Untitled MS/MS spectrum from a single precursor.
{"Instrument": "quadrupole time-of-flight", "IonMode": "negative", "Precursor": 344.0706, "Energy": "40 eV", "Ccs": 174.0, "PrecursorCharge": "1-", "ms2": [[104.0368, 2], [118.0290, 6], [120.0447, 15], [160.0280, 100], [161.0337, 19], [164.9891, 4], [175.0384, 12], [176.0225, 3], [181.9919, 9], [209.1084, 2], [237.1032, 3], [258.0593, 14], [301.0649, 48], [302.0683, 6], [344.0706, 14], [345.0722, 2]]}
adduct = [M-H]-
formula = C16H15N3O4S
smiles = N(Cc1cccc(C)c1)S(=O)(=O)c1ccc2[nH]c(=O)[nH]c(=O)c2c1
